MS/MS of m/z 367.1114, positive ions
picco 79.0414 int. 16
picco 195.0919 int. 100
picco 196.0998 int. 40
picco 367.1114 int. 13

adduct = [M+H]+
formula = C20H18N2O3S
fragments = 195.0919 C13H11N2+; 79.0414 C5H5N+
smiles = COc1ccc(S(=O)(=O)Nc2ccccc2C=Cc2ccncc2)cc1
instrument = Orbitrap ID-X
collision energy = stepped or merged NCE 20/30/60
